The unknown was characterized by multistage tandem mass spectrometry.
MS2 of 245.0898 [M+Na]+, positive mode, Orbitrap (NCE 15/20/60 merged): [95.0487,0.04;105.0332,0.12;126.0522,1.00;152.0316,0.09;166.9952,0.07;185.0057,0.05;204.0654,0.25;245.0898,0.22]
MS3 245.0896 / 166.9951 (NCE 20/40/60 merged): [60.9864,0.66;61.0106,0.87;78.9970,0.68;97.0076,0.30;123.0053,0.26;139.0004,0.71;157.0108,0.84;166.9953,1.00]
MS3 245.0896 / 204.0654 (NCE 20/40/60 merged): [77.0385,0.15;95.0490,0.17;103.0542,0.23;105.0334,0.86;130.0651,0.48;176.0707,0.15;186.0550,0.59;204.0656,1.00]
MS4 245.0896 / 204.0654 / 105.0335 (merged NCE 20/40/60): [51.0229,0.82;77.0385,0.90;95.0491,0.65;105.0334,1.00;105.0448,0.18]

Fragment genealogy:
C11H14N2NaO3+, minus H4NNa gives C11H10NO3+, minus C4H5NO2 gives C7H5O+
Formula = C11H14N2O3
Smiles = c1(NC(=O)NC(C)(C)C(=O)O)ccccc1
